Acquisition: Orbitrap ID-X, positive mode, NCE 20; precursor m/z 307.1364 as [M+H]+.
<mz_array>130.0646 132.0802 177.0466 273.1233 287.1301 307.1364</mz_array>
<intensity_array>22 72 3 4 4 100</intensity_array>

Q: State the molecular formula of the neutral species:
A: C15H16F2N4O
Q: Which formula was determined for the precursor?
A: C15H17F2N4O+
Q: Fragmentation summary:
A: 287.1301 C15H16FN4O+, 132.0802 C9H10N+, 130.0646 C9H8N+
Q: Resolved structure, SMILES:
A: Cn1nc(C(=O)NC(c2cccnc2)C2CC2)cc1C(F)F
